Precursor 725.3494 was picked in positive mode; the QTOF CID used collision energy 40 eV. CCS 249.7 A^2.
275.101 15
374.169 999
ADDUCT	[2M+Na]+
FORMULA	C17H25N3O5
FRAGMENTS	374.169 C17H25N3NaO5+
